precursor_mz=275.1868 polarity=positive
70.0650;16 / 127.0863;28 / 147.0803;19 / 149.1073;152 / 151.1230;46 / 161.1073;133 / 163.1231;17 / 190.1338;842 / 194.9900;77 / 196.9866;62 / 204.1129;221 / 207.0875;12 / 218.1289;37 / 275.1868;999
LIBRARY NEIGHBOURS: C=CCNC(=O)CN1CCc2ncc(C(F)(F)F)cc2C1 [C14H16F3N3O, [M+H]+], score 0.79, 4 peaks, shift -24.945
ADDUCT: [M+H]+
FORMULA: C15H22N4O
FRAGMENTS: 218.1289 C12H16N3O+; 204.1129 C11H14N3O+; 190.1338 C11H16N3+; 161.1073 C10H13N2+; 151.1230 C9H15N2+; 149.1073 C9H13N2+
SMILES: c1cc2c(c(N(C)C)n1)CN(CC(=O)NCC=C)CC2
INSTRUMENT: Orbitrap ID-X
COLLISION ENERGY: NCE 20%
